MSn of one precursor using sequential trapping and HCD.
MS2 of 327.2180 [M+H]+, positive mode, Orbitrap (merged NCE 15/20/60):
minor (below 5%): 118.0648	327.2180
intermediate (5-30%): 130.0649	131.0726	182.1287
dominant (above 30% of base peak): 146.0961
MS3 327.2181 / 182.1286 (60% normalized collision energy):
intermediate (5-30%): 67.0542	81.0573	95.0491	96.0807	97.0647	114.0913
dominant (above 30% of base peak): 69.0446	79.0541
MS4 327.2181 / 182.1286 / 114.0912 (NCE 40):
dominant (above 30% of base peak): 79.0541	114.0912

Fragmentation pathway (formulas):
C19H27N4O+, minus C10H11N gives C9H16N3O+, minus C3H4N2 gives C6H12NO+
State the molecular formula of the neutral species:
C19H26N4O
Title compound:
rac-(1R,2R)-4-[(1H-imidazol-1-yl)methyl]-2-{[(1,2,3,4-tetrahydroquinolin-8-yl)methyl]amino}cyclopentan-1-ol
In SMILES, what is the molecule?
OC1CC(Cn2ccnc2)CC1NCc1cccc2c1NCCC2
